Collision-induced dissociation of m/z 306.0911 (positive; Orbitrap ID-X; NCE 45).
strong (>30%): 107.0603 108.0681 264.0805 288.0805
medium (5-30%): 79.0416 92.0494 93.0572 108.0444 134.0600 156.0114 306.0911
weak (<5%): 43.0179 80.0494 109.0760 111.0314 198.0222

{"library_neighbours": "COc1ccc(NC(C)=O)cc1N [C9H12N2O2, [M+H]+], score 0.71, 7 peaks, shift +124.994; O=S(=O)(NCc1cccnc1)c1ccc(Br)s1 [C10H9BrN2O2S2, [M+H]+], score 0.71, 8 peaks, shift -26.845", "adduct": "[M+H]+", "neutral_mass": "305.0834", "formula": "C14H15N3O3S", "smiles": "CC(=O)Nc1ccc(S(=O)(=O)NCc2cccnc2)cc1"}
